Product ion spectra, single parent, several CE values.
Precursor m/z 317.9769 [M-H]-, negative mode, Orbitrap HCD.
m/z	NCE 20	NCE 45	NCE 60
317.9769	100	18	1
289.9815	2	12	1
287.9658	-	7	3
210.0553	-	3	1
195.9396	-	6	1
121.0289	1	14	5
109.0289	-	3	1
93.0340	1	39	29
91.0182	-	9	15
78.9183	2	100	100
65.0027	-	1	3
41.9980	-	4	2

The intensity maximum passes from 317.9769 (C14H9BrNO3-) at low energy to 78.9183 (Br-) at high energy.
Fragments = 289.9815 C13H9BrNO2-, 121.0289 C7H5O2-, 93.0340 C6H5O-, 91.0182 C6H3O-, 78.9183 Br-
Formula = C14H10BrNO3
Smiles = O=C(Nc1cccc(Br)c1)c1ccc2c(c1)OCO2
